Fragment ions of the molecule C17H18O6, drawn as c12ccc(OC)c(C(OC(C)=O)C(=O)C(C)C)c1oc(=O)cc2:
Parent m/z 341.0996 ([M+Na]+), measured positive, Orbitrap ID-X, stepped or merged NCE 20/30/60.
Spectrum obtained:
msms:
  341.0996: 100
  189.0547: 26
  131.0490: 25
  231.1017: 10
  159.0441: 2
  103.0540: 2
